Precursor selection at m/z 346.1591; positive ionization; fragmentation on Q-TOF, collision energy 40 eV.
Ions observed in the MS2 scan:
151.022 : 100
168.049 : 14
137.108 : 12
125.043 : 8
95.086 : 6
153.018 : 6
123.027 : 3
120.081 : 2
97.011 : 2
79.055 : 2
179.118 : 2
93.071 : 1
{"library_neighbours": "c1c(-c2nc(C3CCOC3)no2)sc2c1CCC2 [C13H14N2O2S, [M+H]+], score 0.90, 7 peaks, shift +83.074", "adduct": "[M+H]+", "candidate_formulas": "C10H25ClFN7OS (+1.3 ppm), C18H23N3O2S (+2.1 ppm), C10H27N5O4S2 (+4.0 ppm); 59 CHNOPSFCl formulas within 10 ppm", "formula": "C18H23N3O2S", "precursor_ion": "C18H24N3O2S+", "smiles": "Cc1nc(C2(NC(=O)c3cc4c(s3)CCC4)CCCCCC2)no1", "name": "N-[1-(5-methyl-1,2,4-oxadiazol-3-yl)cycloheptyl]-4H,5H,6H-cyclopenta[b]thiophene-2-carboxamide"}
